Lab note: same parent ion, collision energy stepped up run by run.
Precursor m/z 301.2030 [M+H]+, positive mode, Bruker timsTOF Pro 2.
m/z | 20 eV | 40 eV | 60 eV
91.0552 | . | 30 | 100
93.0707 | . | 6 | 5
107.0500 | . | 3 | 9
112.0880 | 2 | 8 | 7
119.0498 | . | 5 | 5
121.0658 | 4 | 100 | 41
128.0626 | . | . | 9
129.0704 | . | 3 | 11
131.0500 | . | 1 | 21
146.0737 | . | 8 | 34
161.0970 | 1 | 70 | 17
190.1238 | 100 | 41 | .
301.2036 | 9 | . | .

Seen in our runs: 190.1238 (C12H16NO+) tops the low-energy scan, 91.0552 (C7H7+) tops the high-energy scan.
FORMULA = C17H24N4O
SMILES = CCc1nnc(CN2CCCC2c2ccccc2OC)n1C
